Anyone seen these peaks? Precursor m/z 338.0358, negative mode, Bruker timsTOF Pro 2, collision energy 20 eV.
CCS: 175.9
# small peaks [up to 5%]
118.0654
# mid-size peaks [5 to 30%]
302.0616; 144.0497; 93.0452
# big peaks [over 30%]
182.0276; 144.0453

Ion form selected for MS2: [M+Cl]-
Formula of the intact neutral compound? C14H13N3O3S
Identified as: 3-(1,1-dioxo-2,3-dihydro-1lambda6-benzothiophen-3-yl)-1-(pyridin-4-yl)urea
Structure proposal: O=C(Nc1ccncc1)NC1CS(=O)(=O)c2ccccc21
